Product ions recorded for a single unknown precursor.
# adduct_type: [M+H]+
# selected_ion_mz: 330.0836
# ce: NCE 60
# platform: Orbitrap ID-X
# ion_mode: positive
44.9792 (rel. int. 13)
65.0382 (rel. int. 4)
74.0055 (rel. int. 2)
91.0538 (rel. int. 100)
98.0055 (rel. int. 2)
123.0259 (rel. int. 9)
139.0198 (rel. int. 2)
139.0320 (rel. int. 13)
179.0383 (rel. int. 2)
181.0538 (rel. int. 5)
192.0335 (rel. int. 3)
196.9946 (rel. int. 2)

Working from [M+H]+: M = 330.0836 - 1.0073 = 329.0763 Da.
Considering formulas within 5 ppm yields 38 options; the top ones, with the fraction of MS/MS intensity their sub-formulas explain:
C14H17ClFN3OS -0.5 ppm, 100%
C15H15N5S2 -1.7 ppm, 100%
C10H18F2N3O3PS -3.4 ppm, 100%
Tie-break: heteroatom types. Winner C15H15N5S2 (-1.7 ppm, RDBE 11); runner-up C14H17ClFN3OS needs more element kinds.
Major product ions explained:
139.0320 C6H7N2S+, loss of C9H9N3S
123.0259 C7H7S+, loss of C8H9N5S
91.0538 C7H7+, loss of C8H9N5S2; benzyl/tropylium
44.9792 CHS+, loss of C14H15N5S
Record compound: 4-[3-(benzylsulfanyl)-1H-1,2,4-triazol-1-yl]-6-methyl-2-(methylsulfanyl)pyrimidine [C15H15N5S2] CSc1nc(C)cc(-n2cnc(SCc3ccccc3)n2)n1
